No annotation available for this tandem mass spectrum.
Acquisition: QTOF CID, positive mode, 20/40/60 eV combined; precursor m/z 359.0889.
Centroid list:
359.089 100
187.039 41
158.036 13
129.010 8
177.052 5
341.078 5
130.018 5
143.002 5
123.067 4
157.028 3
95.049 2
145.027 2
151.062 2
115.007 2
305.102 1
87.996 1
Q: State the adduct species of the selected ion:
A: [M+H]+
Q: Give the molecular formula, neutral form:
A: C15H14ClF3N4O
Q: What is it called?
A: 1-(6-amino-5-chloropyrimidin-4-yl)-5-[3-(trifluoromethyl)phenyl]pyrrolidin-3-ol
Q: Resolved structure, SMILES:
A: Nc1ncnc(N2CC(O)CC2c2cccc(C(F)(F)F)c2)c1Cl
